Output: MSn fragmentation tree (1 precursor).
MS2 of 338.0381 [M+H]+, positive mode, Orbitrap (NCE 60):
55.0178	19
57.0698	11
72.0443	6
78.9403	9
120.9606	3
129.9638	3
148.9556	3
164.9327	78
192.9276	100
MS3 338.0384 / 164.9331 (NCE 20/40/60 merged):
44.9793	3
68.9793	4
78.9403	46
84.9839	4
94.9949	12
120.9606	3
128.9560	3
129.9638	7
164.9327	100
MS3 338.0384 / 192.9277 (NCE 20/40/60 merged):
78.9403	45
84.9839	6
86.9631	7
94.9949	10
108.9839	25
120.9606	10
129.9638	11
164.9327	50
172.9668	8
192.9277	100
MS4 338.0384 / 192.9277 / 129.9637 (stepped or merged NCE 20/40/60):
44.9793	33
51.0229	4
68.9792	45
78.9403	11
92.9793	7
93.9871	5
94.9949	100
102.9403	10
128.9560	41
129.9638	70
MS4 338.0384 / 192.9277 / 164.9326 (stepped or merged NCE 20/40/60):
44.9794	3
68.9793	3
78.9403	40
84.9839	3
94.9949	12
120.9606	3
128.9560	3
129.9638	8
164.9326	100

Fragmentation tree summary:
C13H18Cl2NO3S+, minus C8H15NO3 gives C5H3Cl2S+
C13H18Cl2NO3S+, minus C7H15NO2 gives C6H3Cl2OS+, minus CClO gives C5H3ClS+
C13H18Cl2NO3S+, minus C7H15NO2 gives C6H3Cl2OS+, minus CO gives C5H3Cl2S+
Empirical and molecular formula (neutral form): C13H17Cl2NO3S
Molecular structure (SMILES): CC(C)(C)NC(=O)CCS(=O)(=O)c1cc(Cl)ccc1Cl
